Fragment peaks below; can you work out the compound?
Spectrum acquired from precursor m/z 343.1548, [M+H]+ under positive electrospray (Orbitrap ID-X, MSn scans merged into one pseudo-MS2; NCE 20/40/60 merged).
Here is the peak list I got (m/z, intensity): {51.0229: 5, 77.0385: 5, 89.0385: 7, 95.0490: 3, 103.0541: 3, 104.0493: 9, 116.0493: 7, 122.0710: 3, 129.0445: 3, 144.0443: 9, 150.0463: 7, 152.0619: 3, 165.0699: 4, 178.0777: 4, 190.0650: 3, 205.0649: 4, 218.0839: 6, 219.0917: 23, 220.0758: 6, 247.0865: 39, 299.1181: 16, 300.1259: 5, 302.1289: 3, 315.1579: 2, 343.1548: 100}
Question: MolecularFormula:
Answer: C21H18N4O
Question: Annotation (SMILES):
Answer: Cc1cc(C)n(-c2nc(-c3ccccc3)cc(-c3ccccc3O)n2)n1
